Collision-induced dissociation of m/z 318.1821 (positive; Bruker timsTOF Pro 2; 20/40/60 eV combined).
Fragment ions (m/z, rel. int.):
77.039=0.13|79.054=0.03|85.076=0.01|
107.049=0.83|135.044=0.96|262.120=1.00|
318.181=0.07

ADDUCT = [M+H]+
FORMULA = C17H23N3O3
SMILES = CCCc1nnc(NCc2ccc(C(=O)OC(C)(C)C)cc2)o1
